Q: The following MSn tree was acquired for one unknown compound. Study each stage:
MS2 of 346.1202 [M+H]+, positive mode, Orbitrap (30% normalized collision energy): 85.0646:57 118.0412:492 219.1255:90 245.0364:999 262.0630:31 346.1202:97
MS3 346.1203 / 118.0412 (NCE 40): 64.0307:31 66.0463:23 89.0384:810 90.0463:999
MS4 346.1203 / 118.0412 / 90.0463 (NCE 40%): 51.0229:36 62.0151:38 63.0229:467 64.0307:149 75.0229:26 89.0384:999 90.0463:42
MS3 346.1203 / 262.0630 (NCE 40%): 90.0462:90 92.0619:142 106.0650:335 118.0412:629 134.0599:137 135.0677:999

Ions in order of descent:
C19H21ClNO3+, minus C5H8O gives C14H13ClNO2+
FORMULA	C19H20ClNO3
SMILES	N(CC1CCCO1)C(=O)c1ccc(COc2ccc(Cl)cc2)cc1
